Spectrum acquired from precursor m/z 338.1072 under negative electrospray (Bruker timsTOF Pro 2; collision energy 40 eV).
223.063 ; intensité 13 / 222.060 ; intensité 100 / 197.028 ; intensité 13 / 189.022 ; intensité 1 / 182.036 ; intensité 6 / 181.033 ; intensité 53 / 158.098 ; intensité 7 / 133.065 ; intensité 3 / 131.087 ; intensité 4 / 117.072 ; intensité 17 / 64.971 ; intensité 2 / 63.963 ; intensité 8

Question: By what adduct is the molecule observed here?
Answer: [M-H]-
Question: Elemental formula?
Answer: C16H21NO5S
Question: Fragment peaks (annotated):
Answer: 222.060 C11H12NO2S-; 181.033 C9H9O2S-; 117.072 C9H9-; 63.963 O2S-
Question: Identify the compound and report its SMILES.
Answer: CC1(C)CN(S(=O)(=O)c2ccc(C3CC3)cc2)C(C(=O)O)CO1
Question: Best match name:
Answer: 4-(4-cyclopropylbenzenesulfonyl)-6,6-dimethylmorpholine-3-carboxylic acid
